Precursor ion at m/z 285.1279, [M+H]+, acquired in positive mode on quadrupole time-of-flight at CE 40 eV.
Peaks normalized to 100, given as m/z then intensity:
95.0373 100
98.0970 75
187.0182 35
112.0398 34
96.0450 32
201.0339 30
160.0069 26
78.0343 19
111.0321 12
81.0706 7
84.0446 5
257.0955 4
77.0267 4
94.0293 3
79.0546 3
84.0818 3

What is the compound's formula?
C13H20N2O3S
Molecular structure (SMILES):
C=C(C)CN(CC)S(=O)(=O)c1ccc(OCC)nc1
